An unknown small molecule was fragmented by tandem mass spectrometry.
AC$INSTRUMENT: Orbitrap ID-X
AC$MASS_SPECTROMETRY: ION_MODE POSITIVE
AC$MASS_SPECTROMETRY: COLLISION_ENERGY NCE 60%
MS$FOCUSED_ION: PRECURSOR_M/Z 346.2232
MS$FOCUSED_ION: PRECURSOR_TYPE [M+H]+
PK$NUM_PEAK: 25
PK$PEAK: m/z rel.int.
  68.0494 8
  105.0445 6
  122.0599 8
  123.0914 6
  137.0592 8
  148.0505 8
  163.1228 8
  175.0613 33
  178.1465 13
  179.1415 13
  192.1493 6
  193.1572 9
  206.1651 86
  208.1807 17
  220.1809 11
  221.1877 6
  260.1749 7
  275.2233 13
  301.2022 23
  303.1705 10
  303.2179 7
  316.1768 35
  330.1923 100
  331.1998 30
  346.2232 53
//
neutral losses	CH3 (a methyl radical) to 331.1998; CH3NO (formamide (or NH3 + CO)) to 301.2022
formula	C18H27N5O2
groups	imide; urea; piperidine; pyrimidine
smiles	CC(C)c1nc(N2CCCC3(C2)NC(=O)NC3=O)cc(C(C)(C)C)n1
